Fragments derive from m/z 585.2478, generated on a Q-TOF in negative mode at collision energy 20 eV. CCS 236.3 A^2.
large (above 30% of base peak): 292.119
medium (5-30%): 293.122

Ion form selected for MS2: [2M-H]-. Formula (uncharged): C15H19NO5.
